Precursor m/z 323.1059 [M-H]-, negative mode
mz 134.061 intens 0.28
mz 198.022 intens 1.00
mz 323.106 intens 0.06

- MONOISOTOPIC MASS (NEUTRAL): 324.1144
- Which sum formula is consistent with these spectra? C15H20N2O4S
- Peak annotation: 198.022 C8H8NO3S-
- Total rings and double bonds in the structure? 7
- Compound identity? acetohexamide
- Structure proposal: CC(=O)c1ccc(S(=O)(=O)NC(=O)NC2CCCCC2)cc1
- Instrument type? Orbitrap ID-X
- Which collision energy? 30% (normalized)
